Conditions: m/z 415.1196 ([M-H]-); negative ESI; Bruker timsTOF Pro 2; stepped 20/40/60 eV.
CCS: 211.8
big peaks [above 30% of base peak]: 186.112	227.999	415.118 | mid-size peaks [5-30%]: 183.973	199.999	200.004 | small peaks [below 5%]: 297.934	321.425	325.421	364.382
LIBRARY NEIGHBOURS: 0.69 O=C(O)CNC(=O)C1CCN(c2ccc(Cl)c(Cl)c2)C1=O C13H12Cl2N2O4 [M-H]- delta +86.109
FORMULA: C19H26Cl2N2O4
FRAGMENTS: 227.999 C10H8Cl2NO-; 200.004 C9H8Cl2N-; 186.112 C9H16NO3-; 183.973 C8H4Cl2N-
SMILES: c1cc(Cl)c(Cl)cc1N1CCC(C(=O)NC(CO)CC(O)C(C)(C)C)C1=O
NAME: 1-(3,4-dichlorophenyl)-N-(1,4-dihydroxy-5,5-dimethylhexan-2-yl)-2-oxopyrrolidine-3-carboxamide
